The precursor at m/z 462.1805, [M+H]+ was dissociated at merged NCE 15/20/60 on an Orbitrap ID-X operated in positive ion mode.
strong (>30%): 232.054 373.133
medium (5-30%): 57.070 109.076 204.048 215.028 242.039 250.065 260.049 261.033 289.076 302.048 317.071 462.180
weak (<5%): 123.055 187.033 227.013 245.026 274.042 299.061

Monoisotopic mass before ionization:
461.1733
Parent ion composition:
C21H28N5O5S+
Which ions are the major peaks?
373.133 C18H21N4O3S+, 317.071 C14H13N4O3S+, 289.076 C13H13N4O2S+, 242.039 C12H8N3OS+, 232.054 C11H10N3OS+, 215.028 C11H7N2OS+, 109.076 C6H9N2+, 57.070 C4H9+
Which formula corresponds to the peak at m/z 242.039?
C12H8N3OS+
Assign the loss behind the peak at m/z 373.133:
C3H7NO2
Signature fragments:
57.070 = butyl cation
Chemical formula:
C21H27N5O5S
What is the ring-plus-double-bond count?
11
Substructures:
amide; alcohol; thiophene; pyrazole; pyrimidine
SMILES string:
Cc1n[nH]c(C)c1Cc1sc2c(c1C(=O)N1CC(O)CO1)c(=O)n(C)c(=O)n2CC(C)C
Record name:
AR-C155858
